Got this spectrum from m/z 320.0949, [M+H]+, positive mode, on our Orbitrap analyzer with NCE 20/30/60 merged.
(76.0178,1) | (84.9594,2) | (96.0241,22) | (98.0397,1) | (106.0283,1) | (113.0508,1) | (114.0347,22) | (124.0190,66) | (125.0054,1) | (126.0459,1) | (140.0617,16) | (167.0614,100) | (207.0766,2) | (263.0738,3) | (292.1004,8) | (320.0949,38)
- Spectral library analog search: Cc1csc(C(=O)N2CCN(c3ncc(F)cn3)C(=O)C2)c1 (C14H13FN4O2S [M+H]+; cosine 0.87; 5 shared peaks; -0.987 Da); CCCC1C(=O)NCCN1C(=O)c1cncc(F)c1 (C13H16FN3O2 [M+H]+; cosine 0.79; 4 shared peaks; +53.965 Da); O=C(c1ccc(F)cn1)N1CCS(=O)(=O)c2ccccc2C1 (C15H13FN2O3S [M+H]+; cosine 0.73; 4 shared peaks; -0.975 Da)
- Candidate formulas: C9H12ClF2N9 (+1.2 ppm), C14H11F2N5O2 (-1.4 ppm), C11H17F4NO3S (+3.4 ppm); 31 CHNOPSFCl formulas within 5 ppm
- From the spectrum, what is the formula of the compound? C14H11F2N5O2
- What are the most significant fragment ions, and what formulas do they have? 292.1004 C13H12F2N5O+, 167.0614 C8H8FN2O+, 140.0617 C6H7FN3+, 124.0190 C6H3FNO+, 96.0241 C5H3FN+
- Functional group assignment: amide; lactam; pyridine; piperazine; pyrimidine; aryl fluoride
- Assigned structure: O=C(c1cncc(F)c1)N1CCN(c2ncc(F)cn2)C(=O)C1
